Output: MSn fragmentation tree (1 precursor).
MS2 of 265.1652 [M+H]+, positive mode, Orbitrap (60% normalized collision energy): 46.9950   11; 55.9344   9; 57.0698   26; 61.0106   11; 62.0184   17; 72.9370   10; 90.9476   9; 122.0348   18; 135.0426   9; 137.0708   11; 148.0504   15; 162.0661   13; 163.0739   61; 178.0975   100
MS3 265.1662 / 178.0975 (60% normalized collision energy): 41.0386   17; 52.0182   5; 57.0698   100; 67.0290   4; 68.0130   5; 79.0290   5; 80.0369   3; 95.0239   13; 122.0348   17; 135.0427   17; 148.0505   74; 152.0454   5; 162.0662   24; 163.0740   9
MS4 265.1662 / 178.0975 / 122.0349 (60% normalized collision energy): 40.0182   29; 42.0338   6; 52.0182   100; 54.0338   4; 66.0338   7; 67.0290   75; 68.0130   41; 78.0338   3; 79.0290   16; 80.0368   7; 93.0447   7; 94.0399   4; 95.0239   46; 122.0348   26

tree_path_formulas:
C13H21N4O2+, minus C4H9NO gives C9H12N3O+, minus C4H8 gives C5H4N3O+
Q: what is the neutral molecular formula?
C13H20N4O2
Connectivity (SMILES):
CC(C)(C)c1ncc(NC(=O)N2CCOCC2)cn1
